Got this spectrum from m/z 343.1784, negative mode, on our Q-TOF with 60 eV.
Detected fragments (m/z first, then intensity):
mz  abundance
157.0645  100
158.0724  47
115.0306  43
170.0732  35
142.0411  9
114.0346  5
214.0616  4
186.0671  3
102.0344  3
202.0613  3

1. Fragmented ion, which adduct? [M-H]-
2. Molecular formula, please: C18H24N4O3
3. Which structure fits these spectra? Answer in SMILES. Cc1nc(-c2cccc(C(=O)OCC(=O)N(C(C)C)C(C)C)c2)n[nH]1
